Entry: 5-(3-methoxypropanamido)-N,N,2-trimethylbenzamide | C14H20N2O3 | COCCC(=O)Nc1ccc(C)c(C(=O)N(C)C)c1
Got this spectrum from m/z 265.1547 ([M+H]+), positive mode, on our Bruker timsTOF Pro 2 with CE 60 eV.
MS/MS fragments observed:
72.045=100 | 77.039=78 | 79.054=34 | 89.039=96 | 91.054=21 | 104.050=44 | 106.066=69 | 118.065=18
